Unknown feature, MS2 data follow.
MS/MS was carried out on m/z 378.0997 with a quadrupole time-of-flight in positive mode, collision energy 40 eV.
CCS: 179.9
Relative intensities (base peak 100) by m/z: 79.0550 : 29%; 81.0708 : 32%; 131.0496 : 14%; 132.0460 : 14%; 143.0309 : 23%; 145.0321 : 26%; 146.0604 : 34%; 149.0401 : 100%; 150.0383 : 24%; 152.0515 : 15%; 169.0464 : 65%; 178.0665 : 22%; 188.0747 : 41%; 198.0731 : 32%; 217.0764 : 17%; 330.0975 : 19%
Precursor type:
[M+H]+
Give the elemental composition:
C16H18F3NO4S
Substructure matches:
amide; sulfone; benzene ring; trifluoromethyl
Assigned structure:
CC(Oc1ccccc1C(F)(F)F)C(=O)N1CC(C2CS(=O)(=O)C2)C1
Proposed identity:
3-(1-{2-[2-(trifluoromethyl)phenoxy]propanoyl}azetidin-3-yl)-1lambda6-thietane-1,1-dione
